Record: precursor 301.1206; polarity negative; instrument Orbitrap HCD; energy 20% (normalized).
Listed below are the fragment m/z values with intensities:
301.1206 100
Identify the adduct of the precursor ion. [M-H]-. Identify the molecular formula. C17H14N6. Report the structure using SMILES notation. c1ccc(-c2cc(NCc3cccnc3)n3ncnc3n2)cc1.
